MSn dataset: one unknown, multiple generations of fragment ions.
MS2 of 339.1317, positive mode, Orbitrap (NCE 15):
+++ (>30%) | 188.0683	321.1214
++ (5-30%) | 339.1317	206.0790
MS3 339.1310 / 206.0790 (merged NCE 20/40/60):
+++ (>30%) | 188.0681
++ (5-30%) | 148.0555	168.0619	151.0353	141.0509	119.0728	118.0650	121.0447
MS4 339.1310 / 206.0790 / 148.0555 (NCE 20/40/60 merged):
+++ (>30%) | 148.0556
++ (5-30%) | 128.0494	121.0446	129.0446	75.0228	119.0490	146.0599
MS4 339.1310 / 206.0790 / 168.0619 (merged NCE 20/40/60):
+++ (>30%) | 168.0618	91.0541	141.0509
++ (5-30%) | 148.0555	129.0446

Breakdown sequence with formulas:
C17H18F3N2O2+, minus C8H7NO gives C9H11F3NO+, minus F2H4O gives C9H7FN+
C17H18F3N2O2+, minus C8H7NO gives C9H11F3NO+, minus FH3O gives C9H8F2N+
Question: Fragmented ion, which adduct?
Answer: [M+H]+
Question: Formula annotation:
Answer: C17H17F3N2O2
Question: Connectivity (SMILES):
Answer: Cc1ccc(NC(=O)NCC(O)c2ccc(C(F)(F)F)cc2)cc1
